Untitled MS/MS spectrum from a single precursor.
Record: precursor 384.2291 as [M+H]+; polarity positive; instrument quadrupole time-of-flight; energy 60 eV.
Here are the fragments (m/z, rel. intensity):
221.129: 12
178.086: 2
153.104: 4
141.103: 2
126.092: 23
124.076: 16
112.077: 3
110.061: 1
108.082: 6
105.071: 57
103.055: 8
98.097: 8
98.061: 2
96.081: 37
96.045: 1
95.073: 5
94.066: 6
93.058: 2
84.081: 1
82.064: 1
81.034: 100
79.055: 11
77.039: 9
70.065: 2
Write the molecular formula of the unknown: C22H29N3O3. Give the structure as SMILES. CC(c1ccccc1)N(C)C(=O)CN1CCC(C(=O)NCc2ccco2)CC1.
